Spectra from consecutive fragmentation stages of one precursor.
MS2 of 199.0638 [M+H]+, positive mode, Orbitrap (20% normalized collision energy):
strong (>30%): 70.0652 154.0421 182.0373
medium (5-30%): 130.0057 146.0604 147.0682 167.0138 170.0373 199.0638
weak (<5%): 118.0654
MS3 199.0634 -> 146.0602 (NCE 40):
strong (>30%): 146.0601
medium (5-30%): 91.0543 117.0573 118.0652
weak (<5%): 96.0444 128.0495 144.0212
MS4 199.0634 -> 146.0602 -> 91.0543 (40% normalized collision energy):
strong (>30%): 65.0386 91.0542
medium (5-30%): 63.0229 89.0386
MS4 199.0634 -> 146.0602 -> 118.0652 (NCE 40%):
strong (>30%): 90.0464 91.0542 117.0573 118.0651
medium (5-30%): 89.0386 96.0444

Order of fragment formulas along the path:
C9H12ClN2O+ -(ClH4N)-> C9H8NO+ -(C2HNO)-> C7H7+
C9H12ClN2O+ -(ClH4N)-> C9H8NO+ -(CO)-> C8H8N+
{"formula": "C9H11ClN2O", "class": "Ethers", "smiles": "C1(COc2ccc(Cl)nc2)CCN1", "name": "Tebanicline"}
